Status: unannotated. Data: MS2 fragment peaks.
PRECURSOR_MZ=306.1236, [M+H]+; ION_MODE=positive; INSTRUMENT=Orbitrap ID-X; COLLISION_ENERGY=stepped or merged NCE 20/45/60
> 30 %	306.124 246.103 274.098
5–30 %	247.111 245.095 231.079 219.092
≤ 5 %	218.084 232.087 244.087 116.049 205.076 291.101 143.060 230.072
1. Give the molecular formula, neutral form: C18H15N3O2
2. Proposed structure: COC(=O)c1c(-c2ccccc2)nc2n(C)c3ccccc3n12
